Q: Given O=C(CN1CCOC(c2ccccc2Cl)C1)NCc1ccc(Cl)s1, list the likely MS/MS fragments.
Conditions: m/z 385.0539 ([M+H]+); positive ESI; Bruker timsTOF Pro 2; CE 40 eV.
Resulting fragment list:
moz:130.9721 int:999 assignment:C5H4ClS+ | moz:174.0914 int:38 assignment:C11H12NO+ | moz:180.0579 int:52 assignment:C10H11ClN+ | moz:210.0686 int:201 assignment:C11H13ClNO+
